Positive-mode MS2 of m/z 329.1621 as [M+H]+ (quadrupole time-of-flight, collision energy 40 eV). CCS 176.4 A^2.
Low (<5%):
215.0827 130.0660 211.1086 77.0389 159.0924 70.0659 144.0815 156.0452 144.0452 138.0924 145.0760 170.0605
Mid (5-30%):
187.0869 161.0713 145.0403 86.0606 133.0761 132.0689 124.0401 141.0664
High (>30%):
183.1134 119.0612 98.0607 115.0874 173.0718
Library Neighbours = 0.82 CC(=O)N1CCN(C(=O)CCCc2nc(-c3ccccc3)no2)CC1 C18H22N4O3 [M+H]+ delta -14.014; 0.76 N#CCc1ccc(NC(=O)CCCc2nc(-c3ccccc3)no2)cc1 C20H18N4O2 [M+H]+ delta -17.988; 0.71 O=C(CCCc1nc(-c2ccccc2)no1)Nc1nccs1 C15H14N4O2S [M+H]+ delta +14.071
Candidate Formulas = C14H27ClF2N2S (-1.0 ppm), C17H20N4O3 (+3.9 ppm), C12H18F2N8O (-7.1 ppm), C16H24O7 (+8.0 ppm), C14H22ClFN6 (-9.2 ppm); 43 CHNOPSFCl formulas within 10 ppm
Formula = C17H20N4O3
Precursor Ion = C17H21N4O3+
Fragments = 183.1134 C9H15N2O2+; 173.0718 C10H9N2O+; 119.0612 C7H7N2+; 115.0874 C5H11N2O+; 98.0607 C5H8NO+
Smiles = NC(=O)C1CCN(C(=O)CCCc2nc(-c3ccccc3)no2)C1
Name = 1-[4-(3-phenyl-1,2,4-oxadiazol-5-yl)butanoyl]pyrrolidine-3-carboxamide
